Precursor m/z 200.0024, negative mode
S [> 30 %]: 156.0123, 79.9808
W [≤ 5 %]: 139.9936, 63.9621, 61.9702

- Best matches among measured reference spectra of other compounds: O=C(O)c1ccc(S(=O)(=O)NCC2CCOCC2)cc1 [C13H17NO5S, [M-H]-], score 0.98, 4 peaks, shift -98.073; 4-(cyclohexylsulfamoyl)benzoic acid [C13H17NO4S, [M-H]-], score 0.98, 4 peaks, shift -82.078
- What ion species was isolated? [M-H]-
- Mass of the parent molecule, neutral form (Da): 201.0096
- Top-ranked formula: C7H7NO4S
- Which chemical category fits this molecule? Benzene and substituted derivatives / Benzenesulfonamides
- Which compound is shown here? 4-Sulfamoylbenzoic acid
- Canonical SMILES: c1cc(C(=O)O)ccc1S(N)(=O)=O
- Which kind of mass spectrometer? Orbitrap ID-X
- Which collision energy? NCE 30
